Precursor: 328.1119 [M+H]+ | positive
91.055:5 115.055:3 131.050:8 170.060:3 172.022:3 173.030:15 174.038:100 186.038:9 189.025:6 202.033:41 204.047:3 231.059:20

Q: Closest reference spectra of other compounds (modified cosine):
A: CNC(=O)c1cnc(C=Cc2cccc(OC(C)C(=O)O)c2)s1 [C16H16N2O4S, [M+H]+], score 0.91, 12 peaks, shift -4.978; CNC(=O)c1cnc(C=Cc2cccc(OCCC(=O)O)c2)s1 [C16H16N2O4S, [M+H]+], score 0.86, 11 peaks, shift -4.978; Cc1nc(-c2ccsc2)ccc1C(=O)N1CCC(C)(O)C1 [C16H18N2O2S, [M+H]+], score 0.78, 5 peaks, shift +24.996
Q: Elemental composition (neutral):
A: C17H17N3O2S
Q: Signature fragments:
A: 91.055 = benzyl/tropylium
Q: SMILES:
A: CNC(=O)c1cnc(C=Cc2cccc(OCCCC#N)c2)s1
Q: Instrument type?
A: Bruker timsTOF Pro 2
Q: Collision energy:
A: 60 eV
Q: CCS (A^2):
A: 178.4
